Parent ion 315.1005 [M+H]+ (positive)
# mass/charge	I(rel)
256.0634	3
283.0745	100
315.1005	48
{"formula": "C16H15ClN4O", "precursor_ion": "C16H16ClN4O+", "fragments": "283.0745 C15H12ClN4+", "smiles": "COC(CNc1ncnc2ncccc12)c1ccccc1Cl", "instrument": "Orbitrap ID-X", "collision_energy": "NCE 20%"}
